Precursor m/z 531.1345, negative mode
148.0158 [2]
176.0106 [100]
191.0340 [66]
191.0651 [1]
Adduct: [M+HCOO]-
Formula: C21H26O13
Precursor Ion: C22H27O15-
Fragments: 191.0340 C10H7O4-, 176.0106 C9H4O4-
Rdbe: 9
Class: Phenylpropanoids and polyketides / Coumarins and derivatives
Np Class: Shikimates and Phenylpropanoids > Coumarins
Smiles: O(CC1OC(Oc2cc3oc(=O)ccc3cc2OC)C(O)C(O)C1O)C1OCC(O)C(O)C1O
Name: Fabiatrin
Main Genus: Atractylodes
Instrument: Orbitrap ID-X
Collision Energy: 60% (normalized)
